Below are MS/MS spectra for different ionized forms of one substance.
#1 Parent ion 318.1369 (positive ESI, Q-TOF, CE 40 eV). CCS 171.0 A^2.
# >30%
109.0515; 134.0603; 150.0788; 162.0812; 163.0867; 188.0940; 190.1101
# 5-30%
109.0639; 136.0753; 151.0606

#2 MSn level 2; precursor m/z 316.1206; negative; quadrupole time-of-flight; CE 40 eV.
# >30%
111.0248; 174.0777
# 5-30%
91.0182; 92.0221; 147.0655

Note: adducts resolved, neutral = 317.1296 from 318.1369 as [M+H]+; 317.1279 from 316.1206 as [M-H]-.
Which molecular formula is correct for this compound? C15H16FN5O2. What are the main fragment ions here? from the [M-H]- precursor, 174.0777 C8H8N5-; 111.0248 C6H4FO-; 91.0182 C6H3O-. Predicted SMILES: Cc1cc(NCC(O)COc2cccc(F)c2)n2ncnc2n1.
